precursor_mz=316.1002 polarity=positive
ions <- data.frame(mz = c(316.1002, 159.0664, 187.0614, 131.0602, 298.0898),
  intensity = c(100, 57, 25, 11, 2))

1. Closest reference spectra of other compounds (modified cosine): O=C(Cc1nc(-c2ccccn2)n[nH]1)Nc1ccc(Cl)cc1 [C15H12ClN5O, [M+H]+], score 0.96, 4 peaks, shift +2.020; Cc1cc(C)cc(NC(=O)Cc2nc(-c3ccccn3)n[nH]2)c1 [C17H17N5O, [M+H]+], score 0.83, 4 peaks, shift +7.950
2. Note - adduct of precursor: [M+H]+
3. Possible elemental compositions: C15H11F2N5O (-0.8 ppm), C12H20F3NOS2 (-2.9 ppm), C17H15ClFN3 (-3.0 ppm), C11H23Cl2N3OS (-3.1 ppm), C10H14FN7O2S (+4.9 ppm); 25 CHNOPSFCl formulas within 5 ppm
4. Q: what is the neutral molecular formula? C15H11F2N5O
5. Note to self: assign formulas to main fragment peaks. 187.0614 C9H7N4O+, 159.0664 C8H7N4+
6. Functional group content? amide, benzene ring, pyridine, aryl fluoride
7. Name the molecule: N-(2,5-DIFLUOROPHENYL)-2-[3-(PYRIDIN-2-YL)-1H-1,2,4-TRIAZOL-5-YL]ACETAMIDE
8. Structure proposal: O=C(Cc1nc(-c2ccccn2)n[nH]1)Nc1cc(F)ccc1F
9. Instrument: Orbitrap ID-X
10. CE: 20% (normalized)
